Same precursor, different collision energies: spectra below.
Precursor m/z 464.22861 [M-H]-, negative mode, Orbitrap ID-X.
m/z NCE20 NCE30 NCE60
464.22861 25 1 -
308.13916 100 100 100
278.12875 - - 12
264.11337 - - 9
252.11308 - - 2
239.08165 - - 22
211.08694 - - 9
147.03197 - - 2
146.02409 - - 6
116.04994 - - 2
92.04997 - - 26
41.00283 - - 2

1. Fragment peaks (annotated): 308.13916 C18H18N3O2-, 278.12875 C17H16N3O-, 239.08165 C14H11N2O2-, 92.04997 C6H6N-
2. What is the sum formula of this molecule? C25H31N5O4
3. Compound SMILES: O=C(NCCN1CCOCC1)Nc1ccc(C(=O)C=Cc2cccc(N3CCOCC3)n2)cc1
